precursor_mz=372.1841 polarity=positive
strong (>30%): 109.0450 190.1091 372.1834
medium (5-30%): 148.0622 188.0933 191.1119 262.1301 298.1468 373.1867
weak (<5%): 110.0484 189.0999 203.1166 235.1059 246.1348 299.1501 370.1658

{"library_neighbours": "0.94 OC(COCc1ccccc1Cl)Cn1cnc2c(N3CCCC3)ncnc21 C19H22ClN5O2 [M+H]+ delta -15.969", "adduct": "[M+H]+", "formula": "C19H22FN5O2", "name": "1-[(2-fluorophenyl)methoxy]-3-[6-(pyrrolidin-1-yl)-9H-purin-9-yl]propan-2-ol", "smiles": "OC(COCc1ccccc1F)Cn1cnc2c(N3CCCC3)ncnc21", "instrument": "Bruker timsTOF Pro 2", "collision_energy": "40 eV", "ccs": "178.5"}
